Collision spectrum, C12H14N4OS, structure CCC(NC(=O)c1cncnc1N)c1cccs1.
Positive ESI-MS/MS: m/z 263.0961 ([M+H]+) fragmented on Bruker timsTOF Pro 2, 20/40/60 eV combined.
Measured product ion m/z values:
97.011 / 1.00 [C5H5S+] | 125.043 / 0.93 [C7H9S+] | 139.062 / 0.34 [C5H7N4O+] | 122.035 / 0.17 [C5H4N3O+] | 263.097 / 0.07 [C12H15N4OS+] | 95.025 / 0.06 | 91.055 / 0.05 | 179.093 / 0.03 [C8H11N4O+] | 68.014 / 0.03
